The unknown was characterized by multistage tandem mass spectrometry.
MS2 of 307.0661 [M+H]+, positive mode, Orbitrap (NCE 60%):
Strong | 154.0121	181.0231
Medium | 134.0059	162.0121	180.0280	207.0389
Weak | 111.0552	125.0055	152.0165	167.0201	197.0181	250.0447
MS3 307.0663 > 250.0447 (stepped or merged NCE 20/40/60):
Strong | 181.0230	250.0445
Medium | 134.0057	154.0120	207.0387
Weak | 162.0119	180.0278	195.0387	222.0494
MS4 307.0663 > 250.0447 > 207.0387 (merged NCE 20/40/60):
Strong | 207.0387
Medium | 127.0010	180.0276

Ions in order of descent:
C13H12FN4O2S+ -(C2H3NO)-> C11H9FN3OS+ -(CHNO)-> C10H8FN2S+
Formula: C13H11FN4O2S. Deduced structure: O=C1CNC(=O)N1C1CN(c2nc3c(F)cccc3s2)C1. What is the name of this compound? 3-[1-(4-Fluoro-1,3-benzothiazol-2-yl)azetidin-3-yl]imidazolidine-2,4-dione.
